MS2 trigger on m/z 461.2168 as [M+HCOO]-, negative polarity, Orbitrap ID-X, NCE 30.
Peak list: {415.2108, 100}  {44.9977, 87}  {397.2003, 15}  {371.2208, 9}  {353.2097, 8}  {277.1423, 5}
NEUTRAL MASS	416.2199
FORMULA	C24H32O6
RDBE	9
NP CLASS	Terpenoids; Steroids
GROUPS	ketone, alcohol, steroid-type tetracycle
SMILES	CC12CCC(O)CC1CCC1C2C(O)C(=O)C2(C)C(c3ccc(=O)oc3)CCC12O
NAME	Arenobufagin
